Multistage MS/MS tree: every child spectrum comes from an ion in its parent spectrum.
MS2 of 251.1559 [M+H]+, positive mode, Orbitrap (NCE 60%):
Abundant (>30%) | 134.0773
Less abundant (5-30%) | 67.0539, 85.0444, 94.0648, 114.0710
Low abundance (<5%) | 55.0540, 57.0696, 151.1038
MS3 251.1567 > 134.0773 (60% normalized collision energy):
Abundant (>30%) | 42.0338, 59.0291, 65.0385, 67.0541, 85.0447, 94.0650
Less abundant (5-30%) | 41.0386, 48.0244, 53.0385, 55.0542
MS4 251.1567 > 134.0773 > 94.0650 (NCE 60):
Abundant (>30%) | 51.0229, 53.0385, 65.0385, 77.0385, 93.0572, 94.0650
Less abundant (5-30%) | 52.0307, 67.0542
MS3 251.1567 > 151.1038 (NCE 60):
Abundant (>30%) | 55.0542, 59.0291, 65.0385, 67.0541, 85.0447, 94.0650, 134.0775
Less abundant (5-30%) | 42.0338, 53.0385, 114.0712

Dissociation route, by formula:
C11H21F2N2O2+ -(C5H11NO2)-> C6H10F2N+ -(F2H2)-> C6H8N+
C11H21F2N2O2+ -(C5H8O2)-> C6H13F2N2+
formula	C11H20F2N2O2
smiles	N(CC1CCC(F)(F)CN1)C(=O)OC(C)(C)C
